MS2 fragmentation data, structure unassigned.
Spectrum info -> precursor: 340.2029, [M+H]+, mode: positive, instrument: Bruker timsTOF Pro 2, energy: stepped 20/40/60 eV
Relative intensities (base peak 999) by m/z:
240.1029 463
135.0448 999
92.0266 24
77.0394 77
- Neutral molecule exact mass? 339.1947
- What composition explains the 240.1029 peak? C15H14NO2+
- Neutral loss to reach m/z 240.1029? C5H12N2
- Can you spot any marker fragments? 135.0448 = methylenedioxybenzyl or methoxybenzoyl; 77.0394 = phenyl
- Assigned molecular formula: C20H25N3O2
- Proposed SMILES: COc1ccccc1C(=O)Nc1ccc(CN2CCN(C)CC2)cc1
